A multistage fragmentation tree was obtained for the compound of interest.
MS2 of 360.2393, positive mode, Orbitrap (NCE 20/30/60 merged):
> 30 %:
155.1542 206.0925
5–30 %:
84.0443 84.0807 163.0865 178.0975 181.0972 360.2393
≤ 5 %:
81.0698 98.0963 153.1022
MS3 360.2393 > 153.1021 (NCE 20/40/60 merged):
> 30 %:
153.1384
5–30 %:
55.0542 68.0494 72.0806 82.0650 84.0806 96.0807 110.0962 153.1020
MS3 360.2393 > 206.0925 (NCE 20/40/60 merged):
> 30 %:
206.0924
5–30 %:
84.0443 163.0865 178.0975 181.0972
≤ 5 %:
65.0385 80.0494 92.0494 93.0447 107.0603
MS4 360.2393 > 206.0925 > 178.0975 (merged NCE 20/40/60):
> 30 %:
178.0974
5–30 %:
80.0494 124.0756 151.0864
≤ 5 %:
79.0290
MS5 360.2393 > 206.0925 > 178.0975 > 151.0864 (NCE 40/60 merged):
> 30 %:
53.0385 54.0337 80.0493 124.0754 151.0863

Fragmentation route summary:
C19H30N5O2+ -(C11H17N3O)-> C8H13N2O+
C19H30N5O2+ -(C9H18N2)-> C10H12N3O2+ -(CO)-> C9H12N3O+ -(CHN)-> C8H11N2O+
So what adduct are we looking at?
[M+H]+
What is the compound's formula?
C19H29N5O2
Putative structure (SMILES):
CCN1CCC2CCC(C1)N2C(=O)Nc1ccc(N2CCOCC2)cn1
